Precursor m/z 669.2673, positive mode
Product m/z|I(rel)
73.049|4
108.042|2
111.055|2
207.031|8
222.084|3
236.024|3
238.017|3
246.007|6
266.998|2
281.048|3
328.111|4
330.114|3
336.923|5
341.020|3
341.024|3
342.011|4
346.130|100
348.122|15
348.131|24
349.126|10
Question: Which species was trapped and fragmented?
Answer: [2M+Na]+
Question: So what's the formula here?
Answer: C16H22ClN3O2
Question: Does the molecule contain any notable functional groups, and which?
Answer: amide; aniline nitrogen; benzene ring; pyrrolidine; aryl chloride
Question: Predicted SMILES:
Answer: CNC(=O)C1CCCN1C(=O)CCNc1ccc(C)c(Cl)c1
Question: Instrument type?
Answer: Bruker timsTOF Pro 2
Question: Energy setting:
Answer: 60 eV
Question: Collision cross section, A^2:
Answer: 237.5
